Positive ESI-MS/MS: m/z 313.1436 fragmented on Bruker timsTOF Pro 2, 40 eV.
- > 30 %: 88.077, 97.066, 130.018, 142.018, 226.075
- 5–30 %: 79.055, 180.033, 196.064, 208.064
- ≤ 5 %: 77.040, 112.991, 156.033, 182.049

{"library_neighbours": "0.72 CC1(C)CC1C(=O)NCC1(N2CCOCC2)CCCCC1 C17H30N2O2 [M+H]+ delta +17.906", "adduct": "[M+H]+", "candidate_formulas": "C14H21ClN4O2 (+3.3 ppm), C20H16N4 (-3.8 ppm), C13H21N4O3P (+3.8 ppm); 40 CHNOPSFCl formulas within 10 ppm", "formula": "C14H21ClN4O2", "smiles": "C1CN(C2(CNc3ncc(Cl)cn3)CCOCC2)CCO1"}
